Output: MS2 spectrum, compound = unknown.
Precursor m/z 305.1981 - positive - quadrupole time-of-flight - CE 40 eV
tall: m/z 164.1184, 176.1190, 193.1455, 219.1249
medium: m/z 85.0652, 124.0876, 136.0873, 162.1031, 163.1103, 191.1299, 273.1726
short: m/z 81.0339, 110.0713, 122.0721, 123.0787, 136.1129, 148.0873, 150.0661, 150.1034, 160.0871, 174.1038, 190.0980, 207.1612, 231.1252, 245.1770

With [M+H]+ as the ion type, we get M = 305.1981 - 1.0073 = 304.1908.
Q: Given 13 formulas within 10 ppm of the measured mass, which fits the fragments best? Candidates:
C14H29N2O3P -2.5 ppm, 98%
C16H24N4O2 +3.0 ppm, 100%
C15H29ClN2O2 -3.1 ppm, 96%
Record: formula C16H24N4O2; mass accuracy +3.0 ppm; RDBE 7; chosen by fragment support.
Key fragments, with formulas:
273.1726 C15H21N4O+, loss of methanol (CH4O)
219.1249 C11H15N4O+, loss of C5H10O
193.1455 C10H17N4+, loss of C6H8O2
176.1190 C10H14N3+, loss of C6H11NO2
164.1184 C9H14N3+, loss of C7H11NO2
162.1031 C9H12N3+, loss of C7H13NO2
136.0873 C7H10N3+, loss of C9H15NO2
124.0876 C6H10N3+, loss of C10H15NO2
85.0652 C5H9O+, loss of C11H16N4O
Here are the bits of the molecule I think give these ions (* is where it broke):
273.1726 *C(C(=O)N1CCCC(c2nnc3n2CCC3)C1)C1CC1
219.1249 *C(=O)N1CCCC(c2nnc3n2CCC3)C1
193.1455 *N1CCCC(c2nnc3n2CCC3)C1
176.1190 *CCCC(C*)c1nnc2n1CCC2
Structure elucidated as COC(C(=O)N1CCCC(c2nnc3n2CCC3)C1)C1CC1; its formula is C16H24N4O2.
